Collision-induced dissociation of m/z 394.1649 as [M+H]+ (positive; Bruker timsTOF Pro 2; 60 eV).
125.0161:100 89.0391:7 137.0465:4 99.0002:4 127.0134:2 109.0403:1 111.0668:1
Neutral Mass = 393.1568
Formula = C18H24ClN5O3
Fragments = 137.0465 C5H5N4O+; 125.0161 C7H6Cl+; 89.0391 C7H5+
Diagnostic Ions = 125.0161 = chlorobenzyl
Smiles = CCn1c(C(=O)NCc2ccc(Cl)cc2)nnc1N(C)CC1COCCO1
